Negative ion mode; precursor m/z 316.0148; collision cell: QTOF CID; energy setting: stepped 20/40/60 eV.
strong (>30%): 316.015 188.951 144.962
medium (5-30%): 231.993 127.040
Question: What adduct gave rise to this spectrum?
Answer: [M-H]-
Question: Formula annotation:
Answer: C13H13Cl2NO4
Question: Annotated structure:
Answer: O=C(O)CC1CN(C(=O)c2cccc(Cl)c2Cl)CCO1
